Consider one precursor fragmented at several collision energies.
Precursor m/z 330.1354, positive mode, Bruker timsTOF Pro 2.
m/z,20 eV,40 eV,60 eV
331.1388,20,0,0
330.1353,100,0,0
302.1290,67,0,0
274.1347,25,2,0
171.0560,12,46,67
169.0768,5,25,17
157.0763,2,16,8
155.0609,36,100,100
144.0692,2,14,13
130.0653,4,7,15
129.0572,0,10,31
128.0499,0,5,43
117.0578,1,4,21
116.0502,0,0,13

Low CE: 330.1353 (C19H16N5O+) most intense. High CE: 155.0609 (C10H7N2+) most intense.
Which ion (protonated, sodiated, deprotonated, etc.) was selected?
[M+H]+
Candidate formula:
C19H15N5O
Top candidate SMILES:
O=C(Nc1cccc2cnccc12)c1cn(Cc2ccccc2)nn1
